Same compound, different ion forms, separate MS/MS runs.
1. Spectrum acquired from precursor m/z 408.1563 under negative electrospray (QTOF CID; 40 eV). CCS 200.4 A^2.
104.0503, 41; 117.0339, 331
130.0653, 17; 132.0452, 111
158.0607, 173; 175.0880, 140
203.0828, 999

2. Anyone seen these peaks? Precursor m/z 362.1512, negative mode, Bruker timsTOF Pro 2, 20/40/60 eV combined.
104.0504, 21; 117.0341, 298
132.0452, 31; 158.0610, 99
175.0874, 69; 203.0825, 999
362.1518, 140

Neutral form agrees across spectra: 363.1581 from 408.1563 as [M+HCOO]-, 363.1585 from 362.1512 as [M-H]-.
Question: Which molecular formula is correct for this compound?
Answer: C21H21N3O3
Question: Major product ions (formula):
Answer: from the [M+HCOO]- precursor, 203.0828 C11H11N2O2-; 175.0880 C10H11N2O-; 158.0607 C10H8NO-; 132.0452 C8H6NO-; 117.0339 C8H5O-
Question: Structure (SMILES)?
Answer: CCNC(=O)c1cccc(CNC(=O)c2oc(-c3ccccc3)nc2C)c1
